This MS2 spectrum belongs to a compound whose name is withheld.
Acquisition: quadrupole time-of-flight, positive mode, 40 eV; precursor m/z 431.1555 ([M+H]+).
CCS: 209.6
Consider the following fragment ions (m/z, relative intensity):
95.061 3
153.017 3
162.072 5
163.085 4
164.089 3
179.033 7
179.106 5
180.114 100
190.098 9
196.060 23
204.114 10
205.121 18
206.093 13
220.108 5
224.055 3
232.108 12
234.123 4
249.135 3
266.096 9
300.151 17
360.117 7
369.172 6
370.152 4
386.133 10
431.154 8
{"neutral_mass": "430.1475", "precursor_ion": "C21H24FN4O3S+", "fragments": "232.108 C12H14N3O2+, 206.093 C10H12N3O2+, 196.060 C10H11FNS+", "formula": "C21H23FN4O3S", "rdbe": "12", "groups": "amide; lactam; aniline nitrogen; thioether; benzene ring; pyridine; morpholine", "name": "6-[(2-fluorophenyl)methyl]-N-[5-(morpholin-4-yl)pyridin-2-yl]-5-oxothiomorpholine-3-carboxamide", "smiles": "O=C(Nc1ccc(N2CCOCC2)cn1)C1CSC(Cc2ccccc2F)C(=O)N1"}
